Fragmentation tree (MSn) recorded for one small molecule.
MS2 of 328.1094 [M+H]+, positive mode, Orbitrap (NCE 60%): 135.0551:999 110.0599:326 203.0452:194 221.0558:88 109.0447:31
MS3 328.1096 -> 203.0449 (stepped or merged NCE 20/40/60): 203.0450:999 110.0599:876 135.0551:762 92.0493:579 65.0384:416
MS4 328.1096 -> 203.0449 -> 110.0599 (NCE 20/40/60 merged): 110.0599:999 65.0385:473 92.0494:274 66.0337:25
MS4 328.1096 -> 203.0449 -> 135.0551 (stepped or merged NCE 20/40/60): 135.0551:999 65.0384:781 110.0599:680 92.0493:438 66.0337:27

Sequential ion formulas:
C17H15FN3O3+ -(C7H8FN)-> C10H7N2O3+ -(C3O2)-> C7H7N2O+
Write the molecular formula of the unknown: C17H14FN3O3. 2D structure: Cc1cccn2c(=O)c(C(=O)NCc3ccc(F)cc3)c(O)nc12.
